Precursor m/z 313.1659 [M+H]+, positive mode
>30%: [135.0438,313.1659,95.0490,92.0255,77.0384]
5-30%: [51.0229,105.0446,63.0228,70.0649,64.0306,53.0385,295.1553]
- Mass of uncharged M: 312.1586
- Elemental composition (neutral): C17H20N4O2
- Which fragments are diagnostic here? 135.0438 = methylenedioxybenzyl or methoxybenzoyl; 77.0384 = phenyl; 70.0649 = pyrrolinium (proline/pyrrolidine immonium)
- What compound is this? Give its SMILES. COc1ccccc1C(=O)NCc1nccc(N2CCCC2)n1
- MS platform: Orbitrap ID-X, MSn scans merged into one pseudo-MS2
- Which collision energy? merged NCE 20/40/45/60
